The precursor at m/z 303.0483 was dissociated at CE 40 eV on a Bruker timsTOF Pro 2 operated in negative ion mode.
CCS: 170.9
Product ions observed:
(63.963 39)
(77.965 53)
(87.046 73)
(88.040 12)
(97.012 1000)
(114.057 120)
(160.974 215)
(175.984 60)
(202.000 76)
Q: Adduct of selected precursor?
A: [M-H]-
Q: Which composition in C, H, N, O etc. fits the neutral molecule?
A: C11H16N2O4S2
Q: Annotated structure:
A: COCC(=O)NC1CN(S(=O)(=O)c2ccc(C)s2)C1
Q: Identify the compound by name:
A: 2-methoxy-N-{1-[(5-methylthiophen-2-yl)sulfonyl]azetidin-3-yl}acetamide
